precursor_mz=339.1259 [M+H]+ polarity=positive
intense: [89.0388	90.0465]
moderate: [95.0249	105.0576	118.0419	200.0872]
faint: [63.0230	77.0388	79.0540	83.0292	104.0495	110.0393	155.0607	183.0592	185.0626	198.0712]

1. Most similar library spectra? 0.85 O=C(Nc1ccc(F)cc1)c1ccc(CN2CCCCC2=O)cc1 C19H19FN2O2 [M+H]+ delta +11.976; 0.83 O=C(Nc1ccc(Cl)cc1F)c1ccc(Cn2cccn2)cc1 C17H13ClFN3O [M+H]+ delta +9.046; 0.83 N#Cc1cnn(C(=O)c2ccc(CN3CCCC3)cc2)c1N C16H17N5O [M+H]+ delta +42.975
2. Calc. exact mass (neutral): 338.1179
3. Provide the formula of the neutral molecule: C18H15FN4O2
4. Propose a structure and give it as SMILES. c1(CNC(=O)c2cc[nH]n2)ccc(C(=O)Nc2ccc(F)cc2)cc1
5. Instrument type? Bruker timsTOF Pro 2
6. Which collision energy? 60 eV
7. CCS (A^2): 189.7
